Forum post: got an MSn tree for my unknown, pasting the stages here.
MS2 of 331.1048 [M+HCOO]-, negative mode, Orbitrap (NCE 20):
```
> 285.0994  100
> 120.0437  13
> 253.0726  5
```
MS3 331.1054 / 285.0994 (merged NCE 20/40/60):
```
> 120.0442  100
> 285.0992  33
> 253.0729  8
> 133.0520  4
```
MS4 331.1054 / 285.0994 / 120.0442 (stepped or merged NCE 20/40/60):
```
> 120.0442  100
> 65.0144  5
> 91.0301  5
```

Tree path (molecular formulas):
C15H15N4O5-, minus CH2O2 gives C14H13N4O3-, minus C9H9O3 gives C5H4N4-
What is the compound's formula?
C14H14N4O3
Elucidated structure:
COc1cc2c(cc1CNc1n[nH]c(C)c1C#N)OCO2
